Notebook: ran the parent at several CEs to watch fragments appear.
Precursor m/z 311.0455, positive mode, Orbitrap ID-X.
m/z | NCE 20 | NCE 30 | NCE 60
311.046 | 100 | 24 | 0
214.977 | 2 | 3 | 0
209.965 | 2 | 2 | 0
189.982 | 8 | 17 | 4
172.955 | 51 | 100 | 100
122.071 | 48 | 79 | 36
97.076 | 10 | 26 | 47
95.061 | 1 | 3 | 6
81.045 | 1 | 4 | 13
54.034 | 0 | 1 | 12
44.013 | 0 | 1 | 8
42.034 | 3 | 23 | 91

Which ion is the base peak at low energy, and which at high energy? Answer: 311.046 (C13H13Cl2N4O+) and 172.955 (C7H3Cl2O+), respectively.
Q: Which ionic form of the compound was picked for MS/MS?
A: [M+H]+
Q: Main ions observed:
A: 189.982 C7H6Cl2NO+; 172.955 C7H3Cl2O+; 122.071 C6H8N3+; 97.076 C5H9N2+; 81.045 C4H5N2+
Q: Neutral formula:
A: C13H12Cl2N4O
Q: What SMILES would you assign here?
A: Cc1nn(C)cc1C=NNC(=O)c1cc(Cl)ccc1Cl
